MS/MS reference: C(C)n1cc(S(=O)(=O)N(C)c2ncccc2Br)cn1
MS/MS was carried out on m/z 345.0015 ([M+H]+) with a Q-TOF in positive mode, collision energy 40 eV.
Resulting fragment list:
79.0426 <12>,
105.0449 <7>,
111.0560 <10>,
130.9912 <10>,
155.9438 <16>,
156.9517 <8>,
157.9605 <52>,
159.0226 <100>,
184.9713 <41>,
187.9771 <17>
Collision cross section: 162.0
